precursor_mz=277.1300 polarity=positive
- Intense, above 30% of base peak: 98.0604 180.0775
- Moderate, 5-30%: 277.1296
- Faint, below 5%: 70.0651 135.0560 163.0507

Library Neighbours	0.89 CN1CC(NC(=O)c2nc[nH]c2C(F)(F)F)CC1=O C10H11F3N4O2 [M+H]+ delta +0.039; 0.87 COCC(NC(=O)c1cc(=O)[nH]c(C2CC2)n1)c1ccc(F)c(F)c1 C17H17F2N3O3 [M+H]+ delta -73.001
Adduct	[M+H]+
Candidate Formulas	C13H16N4O3 (+1.7 ppm), C13H24O2S2 (+3.4 ppm), C9H20F3N2O2P (+4.6 ppm); 16 CHNOPSFCl formulas within 10 ppm
Formula	C13H16N4O3
Fragments	180.0775 C8H10N3O2+, 98.0604 C5H8NO+
Smiles	CN1CC(NC(=O)c2cc(=O)[nH]c(C3CC3)n2)CC1=O
Instrument	Bruker timsTOF Pro 2
Collision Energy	20 eV
Ccs	172.2
